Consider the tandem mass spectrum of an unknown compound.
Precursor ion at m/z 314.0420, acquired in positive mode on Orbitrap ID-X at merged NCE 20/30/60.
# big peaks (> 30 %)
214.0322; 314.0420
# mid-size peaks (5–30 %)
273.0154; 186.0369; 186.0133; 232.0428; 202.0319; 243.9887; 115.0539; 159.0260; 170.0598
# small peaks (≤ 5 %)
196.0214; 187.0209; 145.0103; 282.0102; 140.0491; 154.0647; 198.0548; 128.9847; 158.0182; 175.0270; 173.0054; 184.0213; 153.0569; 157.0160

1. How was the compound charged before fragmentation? [M+H]+
2. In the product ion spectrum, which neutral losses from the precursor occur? C2H3N (acetonitrile) to 273.0154
3. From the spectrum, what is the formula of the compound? C15H11N3OS2
4. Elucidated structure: CC1=Nn2c(nc3scc(-c4ccccc4)c3c2=O)SC1
